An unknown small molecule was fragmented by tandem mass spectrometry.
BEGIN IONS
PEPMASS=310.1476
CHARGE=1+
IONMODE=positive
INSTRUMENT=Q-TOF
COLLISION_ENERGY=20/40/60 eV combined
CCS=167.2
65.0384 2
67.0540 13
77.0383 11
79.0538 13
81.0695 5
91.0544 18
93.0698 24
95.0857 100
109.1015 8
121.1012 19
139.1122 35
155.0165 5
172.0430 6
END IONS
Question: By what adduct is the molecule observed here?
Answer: [M+H]+
Question: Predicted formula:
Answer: C16H23NO3S
Question: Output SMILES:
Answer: Cc1cccc(S(=O)(=O)NC2CCCC23CCOCC3)c1
